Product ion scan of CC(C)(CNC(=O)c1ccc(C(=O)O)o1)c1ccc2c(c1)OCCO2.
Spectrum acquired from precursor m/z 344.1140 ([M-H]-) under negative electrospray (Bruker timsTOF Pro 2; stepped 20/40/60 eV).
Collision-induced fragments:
110.0242 (5)
123.0320 (8)
149.0607 (4)
151.0761 (3)
163.0763 (4)
177.0916 (5)
274.1079 (8)
300.1240 (100)
344.1138 (2)
